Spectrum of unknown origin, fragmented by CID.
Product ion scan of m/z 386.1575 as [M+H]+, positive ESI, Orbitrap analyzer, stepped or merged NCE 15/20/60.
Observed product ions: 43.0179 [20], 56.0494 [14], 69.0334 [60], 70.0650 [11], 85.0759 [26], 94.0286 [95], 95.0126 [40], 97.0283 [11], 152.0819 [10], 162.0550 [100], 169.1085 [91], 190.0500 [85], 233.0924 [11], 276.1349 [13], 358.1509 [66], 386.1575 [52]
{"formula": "C17H19N7O4", "smiles": "Cc1oc(-c2ccco2)nc1CC(=O)N1CCN(C(=O)Cn2cnnn2)CC1"}
